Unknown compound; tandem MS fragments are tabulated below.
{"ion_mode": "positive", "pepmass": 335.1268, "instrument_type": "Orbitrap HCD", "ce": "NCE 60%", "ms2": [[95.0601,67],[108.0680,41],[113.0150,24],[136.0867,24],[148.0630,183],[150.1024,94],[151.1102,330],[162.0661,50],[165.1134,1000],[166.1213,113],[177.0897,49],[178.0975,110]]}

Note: [M+H]+ assumed; M = 335.1268 - 1.0073 = 334.1195 Da.
At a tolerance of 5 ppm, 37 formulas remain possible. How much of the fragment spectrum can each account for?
C15H19N4O3P +0.1 ppm, 100%
C16H19ClN4O2 -0.4 ppm, 100%
C12H20FN4O4P -3.3 ppm, 100%
C15H19N4O3P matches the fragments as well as C16H19ClN4O2; still, the formula is C16H19ClN4O2 (-0.4 ppm, RDBE 9).
Proposed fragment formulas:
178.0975 C9H12N3O+, loss of C7H8ClNO
166.1213 C8H14N4+, loss of C8H6ClO2
165.1134 C8H13N4+, loss of C8H7ClO2
151.1102 C8H13N3+, loss of C8H7ClNO2
150.1024 C8H12N3+, loss of C8H8ClNO2
Interpreted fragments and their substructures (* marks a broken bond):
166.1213 *NCc1cc(C)nc(N(C)C)n1
165.1134 *NCc1cc(C)nc(N(C)C)n1
151.1102 *Cc1cc(C)nc(N(C)C)n1
150.1024 *Cc1cc(C)nc(N(C)C)n1
Everything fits Cc1cc(CNC(=O)COc2ccc(Cl)cc2)nc(N(C)C)n1, a C16H19ClN4O2 molecule.
